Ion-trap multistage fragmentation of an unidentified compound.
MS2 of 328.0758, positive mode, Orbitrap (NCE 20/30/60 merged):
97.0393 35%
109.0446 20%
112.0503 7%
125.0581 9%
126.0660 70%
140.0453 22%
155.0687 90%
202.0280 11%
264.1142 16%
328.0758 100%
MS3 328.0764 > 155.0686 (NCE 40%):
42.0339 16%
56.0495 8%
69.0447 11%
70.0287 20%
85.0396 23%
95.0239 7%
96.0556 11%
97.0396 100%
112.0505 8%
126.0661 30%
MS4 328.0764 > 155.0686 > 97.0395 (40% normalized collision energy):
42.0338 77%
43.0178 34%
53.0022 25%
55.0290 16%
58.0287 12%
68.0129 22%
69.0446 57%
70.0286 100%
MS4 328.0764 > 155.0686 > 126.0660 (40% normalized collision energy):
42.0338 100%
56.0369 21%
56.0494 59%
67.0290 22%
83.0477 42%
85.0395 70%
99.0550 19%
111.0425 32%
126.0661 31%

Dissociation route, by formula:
C13H15FN3O4S+ -(C7H6FO2S)-> C6H9N3O2+ -(C2H4NO)-> C4H5N2O+
C13H15FN3O4S+ -(C7H6FO2S)-> C6H9N3O2+ -(CHO)-> C5H8N3O+
Fragmented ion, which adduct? [M+H]+. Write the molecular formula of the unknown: C13H14FN3O4S. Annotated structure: c1ccc(CS(=O)(=O)Nc2cnc(OC)nc2OC)c(F)c1. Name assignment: N-(2,4-dimethoxypyrimidin-5-yl)-1-(2-fluorophenyl)methanesulfonamide.
